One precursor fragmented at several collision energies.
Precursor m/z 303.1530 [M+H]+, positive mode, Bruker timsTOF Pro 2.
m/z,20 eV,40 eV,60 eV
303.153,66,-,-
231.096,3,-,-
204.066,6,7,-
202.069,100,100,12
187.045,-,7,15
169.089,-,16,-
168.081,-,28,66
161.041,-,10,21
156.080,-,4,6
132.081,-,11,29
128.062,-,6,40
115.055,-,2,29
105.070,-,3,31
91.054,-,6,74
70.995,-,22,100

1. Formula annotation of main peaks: 202.069 C12H12NS+; 187.045 C11H9NS+; 105.070 C8H9+; 91.054 C7H7+
2. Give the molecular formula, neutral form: C17H22N2OS
3. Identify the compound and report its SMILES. C1(NCc2csc(CCc3ccccc3)n2)CCOCC1
4. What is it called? N-{[2-(2-phenylethyl)-1,3-thiazol-4-yl]methyl}oxan-4-amine
